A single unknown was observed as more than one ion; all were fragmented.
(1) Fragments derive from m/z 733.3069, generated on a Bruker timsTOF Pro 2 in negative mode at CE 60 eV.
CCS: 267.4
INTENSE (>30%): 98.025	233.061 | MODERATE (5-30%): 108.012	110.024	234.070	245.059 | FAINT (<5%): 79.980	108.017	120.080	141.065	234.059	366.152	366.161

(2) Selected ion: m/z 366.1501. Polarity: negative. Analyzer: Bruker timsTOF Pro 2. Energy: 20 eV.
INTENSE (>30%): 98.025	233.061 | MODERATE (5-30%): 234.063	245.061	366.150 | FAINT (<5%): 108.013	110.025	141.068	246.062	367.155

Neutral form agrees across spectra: 367.1571 from 733.3069 as [2M-H]-, 367.1574 from 366.1501 as [M-H]-.
1. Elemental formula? C17H25N3O4S
2. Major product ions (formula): from the [M-H]- precursor, 110.025 C5H4NO2-, 108.013 C2H6NO2S-, 98.025 C4H4NO2-
3. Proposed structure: CCS(=O)(=O)NCCNC(=O)C1CC(=O)N(c2cccc(C)c2C)C1
